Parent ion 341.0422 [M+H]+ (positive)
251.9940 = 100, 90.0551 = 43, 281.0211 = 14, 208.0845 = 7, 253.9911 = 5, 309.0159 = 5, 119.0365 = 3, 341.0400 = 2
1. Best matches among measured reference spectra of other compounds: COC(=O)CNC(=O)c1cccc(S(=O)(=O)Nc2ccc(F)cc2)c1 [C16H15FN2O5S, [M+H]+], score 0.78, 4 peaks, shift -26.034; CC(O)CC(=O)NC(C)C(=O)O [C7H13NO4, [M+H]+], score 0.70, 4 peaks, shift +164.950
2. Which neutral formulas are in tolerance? C11H11F3N2O5S (+2.5 ppm), C14H8ClF3N4O (+3.1 ppm), C8H13Cl2F3N4O3 (+9.5 ppm); 138 CHNOPSFCl formulas within 10 ppm
3. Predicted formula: C11H11F3N2O5S
4. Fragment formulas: 309.0159 C10H8F3N2O4S+, 281.0211 C9H8F3N2O3S+, 251.9940 C8H5F3NO3S+, 208.0845 C10H12N2O3+, 119.0365 C7H5NO+, 90.0551 C3H8NO2+
5. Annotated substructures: ester; amide; methoxy; aniline nitrogen; sulfonamide; benzene ring; trifluoromethyl
6. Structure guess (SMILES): COC(=O)CNC(=O)c1ccccc1NS(=O)(=O)C(F)(F)F
7. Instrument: Bruker timsTOF Pro 2
8. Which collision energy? 20 eV
9. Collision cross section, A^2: 162.9
